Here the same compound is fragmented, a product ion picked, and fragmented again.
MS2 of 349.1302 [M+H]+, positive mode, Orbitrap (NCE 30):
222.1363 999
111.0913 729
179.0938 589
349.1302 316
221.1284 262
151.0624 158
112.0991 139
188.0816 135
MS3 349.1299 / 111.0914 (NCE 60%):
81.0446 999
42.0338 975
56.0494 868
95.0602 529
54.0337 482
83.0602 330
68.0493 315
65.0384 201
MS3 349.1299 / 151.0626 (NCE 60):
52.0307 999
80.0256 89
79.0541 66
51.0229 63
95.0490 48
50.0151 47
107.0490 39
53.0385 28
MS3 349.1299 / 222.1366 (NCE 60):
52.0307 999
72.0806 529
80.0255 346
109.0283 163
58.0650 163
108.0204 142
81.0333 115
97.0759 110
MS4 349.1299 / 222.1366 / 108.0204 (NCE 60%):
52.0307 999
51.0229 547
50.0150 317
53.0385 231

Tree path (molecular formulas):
C18H22ClN2O3+, minus C12H11ClO3 gives C6H11N2+
C18H22ClN2O3+, minus C6H4ClO gives C12H18N2O2+, minus C6H14N2 gives C6H4O2+
FORMULA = C18H21ClN2O3
SMILES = CCN1CCN(C(=O)c2ccc(COc3cccc(Cl)c3)o2)CC1
NAME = 1-{5-[(3-chlorophenoxy)methyl]-2-furoyl}-4-ethylpiperazine
